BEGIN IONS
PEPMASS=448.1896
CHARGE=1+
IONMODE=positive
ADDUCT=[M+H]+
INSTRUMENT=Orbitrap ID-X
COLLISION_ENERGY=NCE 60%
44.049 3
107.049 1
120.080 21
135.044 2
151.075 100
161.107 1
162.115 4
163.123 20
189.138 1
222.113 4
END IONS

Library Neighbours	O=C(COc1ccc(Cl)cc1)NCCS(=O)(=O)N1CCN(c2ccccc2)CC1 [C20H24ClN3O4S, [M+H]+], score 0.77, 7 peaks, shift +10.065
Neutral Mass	447.1828
Formula	C22H29N3O5S
Groups	amide; methoxy; aniline nitrogen; sulfonamide; benzene ring; piperazine
Smiles	c1(OC)ccc(CC(=O)NCCS(=O)(=O)N2CCN(c3ccccc3)CC2)cc1OC
